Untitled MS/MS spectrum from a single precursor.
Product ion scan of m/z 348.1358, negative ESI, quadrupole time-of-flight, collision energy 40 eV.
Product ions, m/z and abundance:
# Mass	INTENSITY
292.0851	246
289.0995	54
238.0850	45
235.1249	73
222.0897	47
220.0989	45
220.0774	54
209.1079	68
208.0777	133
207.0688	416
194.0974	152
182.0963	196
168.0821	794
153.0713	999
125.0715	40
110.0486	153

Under [M-H]-, neutral M equals 348.1358 + 1.0073 = 349.1431 Da.
For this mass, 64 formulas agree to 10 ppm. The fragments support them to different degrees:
C13H19N9OS -0.7 ppm, 100%
C20H19N3O3 +1.2 ppm, 100%
C10H17F2N9O3 +2.4 ppm, 100%
C14H20N7O2P +4.2 ppm, 100%
C18H16FN7 -5.9 ppm, 100%
The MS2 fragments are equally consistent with C20H19N3O3 and with C18H16FN7; C20H19N3O3 is the formula (+1.2 ppm, RDBE 13).
Fragment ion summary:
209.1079 C14H13N2-, loss of C6H5NO3
208.0777 C14H10NO-, loss of C6H8N2O2
207.0688 C14H9NO-, loss of C6H9N2O2
182.0963 C13H12N-, loss of C7H6N2O3
168.0821 C12H10N-, loss of C8H8N2O3
153.0713 C12H9-, loss of C8H9N3O3
125.0715 C6H9N2O-, loss of C14H9NO2
110.0486 C5H6N2O-, loss of C15H12NO2
Cleaved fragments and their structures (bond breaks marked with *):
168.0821 *Nc1ccc(-c2ccccc2)cc1
153.0713 *c1ccc(-c2ccccc2)cc1
125.0715 *N(C)c1c(C)noc1C
Name: N'-{[1,1'-biphenyl]-4-yl}-N-(3,5-dimethyl-1,2-oxazol-4-yl)-N-methylethanediamide; Formula: C20H19N3O3; SMILES: Cc1noc(C)c1N(C)C(=O)C(=O)Nc1ccc(-c2ccccc2)cc1
